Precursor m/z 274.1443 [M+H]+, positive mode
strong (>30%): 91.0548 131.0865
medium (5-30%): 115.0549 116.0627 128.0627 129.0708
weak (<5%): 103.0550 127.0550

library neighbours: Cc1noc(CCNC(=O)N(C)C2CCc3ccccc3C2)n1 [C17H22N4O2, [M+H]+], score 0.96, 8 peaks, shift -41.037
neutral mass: 273.1365
candidate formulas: C7H21FN5O3P (+1.5 ppm), C16H19NO3 (+1.9 ppm), C10H20N5O2P (+5.7 ppm), C9H16FN7O2 (+7.6 ppm); 13 CHNOPSFCl formulas within 10 ppm
formula: C16H19NO3
smiles: O=C(O)C1CCN(C(=O)C2CCCc3ccccc32)C1
instrument: Bruker timsTOF Pro 2
collision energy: 60 eV
ccs: 161.1
